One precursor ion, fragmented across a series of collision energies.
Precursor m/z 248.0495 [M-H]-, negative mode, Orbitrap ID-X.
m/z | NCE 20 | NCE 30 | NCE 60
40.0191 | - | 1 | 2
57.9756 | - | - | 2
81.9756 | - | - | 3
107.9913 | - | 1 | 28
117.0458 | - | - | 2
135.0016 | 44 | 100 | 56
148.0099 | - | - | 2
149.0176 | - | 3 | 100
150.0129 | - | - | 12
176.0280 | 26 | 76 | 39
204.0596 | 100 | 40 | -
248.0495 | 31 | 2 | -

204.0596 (C10H10N3S-) dominates at low energy and 149.0176 (C7H5N2S-) at high energy.
Assign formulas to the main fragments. 204.0596 C10H10N3S-; 176.0280 C8H6N3S-; 150.0129 C6H4N3S-; 149.0176 C7H5N2S-; 135.0016 C6H3N2S-. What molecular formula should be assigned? C11H11N3O2S. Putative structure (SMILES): O=C(O)C1CCCN1c1ncnc2sccc12.
